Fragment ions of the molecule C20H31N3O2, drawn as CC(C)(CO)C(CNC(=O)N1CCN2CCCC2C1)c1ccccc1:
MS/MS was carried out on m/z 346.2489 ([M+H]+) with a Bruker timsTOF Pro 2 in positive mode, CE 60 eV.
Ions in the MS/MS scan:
82.066 / 46 (C5H8N+)
84.082 / 374 (C5H10N+)
91.055 / 59 (C7H7+)
96.081 / 62 (C6H10N+)
97.077 / 82 (C5H9N2+)
98.097 / 28 (C6H12N+)
108.082 / 22 (C7H10N+)
110.097 / 69 (C7H12N+)
115.055 / 20
117.070 / 40 (C9H9+)
124.100 / 32 (C7H12N2+)
125.072 / 84 (C6H9N2O+)
125.108 / 452 (C7H13N2+)
127.124 / 999 (C7H15N2+)
153.103 / 77 (C8H13N2O+)
